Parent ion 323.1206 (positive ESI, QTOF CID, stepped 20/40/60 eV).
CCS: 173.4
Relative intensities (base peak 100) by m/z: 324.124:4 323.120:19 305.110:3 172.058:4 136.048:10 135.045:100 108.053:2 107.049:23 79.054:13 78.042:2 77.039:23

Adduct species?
[M+H]+
Composition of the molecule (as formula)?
C16H16F2N2O3
Annotated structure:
Cc1ccc(C(=O)NCc2cccc(OCC(F)F)n2)cc1O
